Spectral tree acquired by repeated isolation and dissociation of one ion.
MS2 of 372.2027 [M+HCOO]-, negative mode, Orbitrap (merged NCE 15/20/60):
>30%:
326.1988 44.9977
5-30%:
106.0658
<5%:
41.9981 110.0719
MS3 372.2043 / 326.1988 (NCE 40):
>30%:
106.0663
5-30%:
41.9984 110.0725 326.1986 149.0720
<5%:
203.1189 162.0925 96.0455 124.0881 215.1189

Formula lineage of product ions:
C19H26N5O3-, minus CH2O2 gives C18H24N5O-
Formula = C18H25N5O
Smiles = CCc1cncc(C(=O)NC2CCCN(c3cc(C)nn3C)C2)c1
